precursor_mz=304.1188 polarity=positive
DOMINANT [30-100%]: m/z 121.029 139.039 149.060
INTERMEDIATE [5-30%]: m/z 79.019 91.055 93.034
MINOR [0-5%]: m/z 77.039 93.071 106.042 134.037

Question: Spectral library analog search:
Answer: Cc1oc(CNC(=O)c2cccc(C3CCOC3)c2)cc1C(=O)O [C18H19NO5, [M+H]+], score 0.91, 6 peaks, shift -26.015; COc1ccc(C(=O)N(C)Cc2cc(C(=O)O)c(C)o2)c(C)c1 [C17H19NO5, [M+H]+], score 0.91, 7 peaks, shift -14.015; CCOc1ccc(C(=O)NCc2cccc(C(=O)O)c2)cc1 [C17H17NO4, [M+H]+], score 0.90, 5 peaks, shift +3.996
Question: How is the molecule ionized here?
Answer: [M+H]+
Question: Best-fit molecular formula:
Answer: C16H17NO5
Question: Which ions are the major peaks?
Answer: 149.060 C9H9O2+, 139.039 C7H7O3+, 121.029 C7H5O2+, 91.055 C7H7+, 79.019 C5H3O+
Question: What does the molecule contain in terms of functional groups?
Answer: carboxylic acid, amide, methoxy, benzene ring, furan
Question: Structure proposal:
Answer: COc1ccc(C)cc1C(=O)NCc1cc(C(=O)O)c(C)o1
Question: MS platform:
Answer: Bruker timsTOF Pro 2
Question: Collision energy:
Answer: 40 eV
Question: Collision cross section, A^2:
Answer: 176.0
